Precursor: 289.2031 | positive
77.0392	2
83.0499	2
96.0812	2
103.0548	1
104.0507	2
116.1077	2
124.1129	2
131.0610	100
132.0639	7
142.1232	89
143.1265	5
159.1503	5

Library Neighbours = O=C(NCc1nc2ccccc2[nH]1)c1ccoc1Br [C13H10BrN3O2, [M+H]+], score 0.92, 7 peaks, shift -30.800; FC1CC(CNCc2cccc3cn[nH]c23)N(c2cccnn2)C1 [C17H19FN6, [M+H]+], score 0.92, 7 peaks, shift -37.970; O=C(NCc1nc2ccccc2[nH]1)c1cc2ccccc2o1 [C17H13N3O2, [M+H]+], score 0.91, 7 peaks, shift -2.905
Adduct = [M+H]+
Neutral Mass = 288.1950
Formula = C16H24N4O
Precursor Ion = C16H25N4O+
Fragments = 159.1503 C8H19N2O+, 142.1232 C8H16NO+, 131.0610 C8H7N2+
Rdbe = 7
Smiles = OCC1CCN(CCNCc2cccc3cn[nH]c23)CC1
Name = [1-(2-{[(1H-indazol-7-yl)methyl]amino}ethyl)piperidin-4-yl]methanol
Instrument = Bruker timsTOF Pro 2
Collision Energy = 40 eV
Ccs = 163.5
